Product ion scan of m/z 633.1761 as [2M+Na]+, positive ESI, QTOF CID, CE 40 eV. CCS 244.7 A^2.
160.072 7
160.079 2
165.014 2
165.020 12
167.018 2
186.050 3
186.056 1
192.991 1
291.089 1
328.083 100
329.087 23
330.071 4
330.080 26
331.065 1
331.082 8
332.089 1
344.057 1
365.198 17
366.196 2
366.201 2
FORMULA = C15H16ClN3O2
